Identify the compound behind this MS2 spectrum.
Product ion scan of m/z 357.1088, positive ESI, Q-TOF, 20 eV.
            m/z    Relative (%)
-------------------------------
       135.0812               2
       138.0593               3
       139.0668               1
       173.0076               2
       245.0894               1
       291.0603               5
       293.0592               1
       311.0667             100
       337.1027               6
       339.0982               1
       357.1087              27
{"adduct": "[M+H]+", "precursor_ion": "C16H19F2N2O3S+", "neutral_losses": "FH (hydrogen fluoride) to 337.1027; C2H6O (ethanol) to 311.0667", "formula": "C16H18F2N2O3S", "rdbe": "8", "smiles": "c1ccc(COCC)cc1S(=O)(=O)Nc1cccc(C(C)(F)F)n1"}
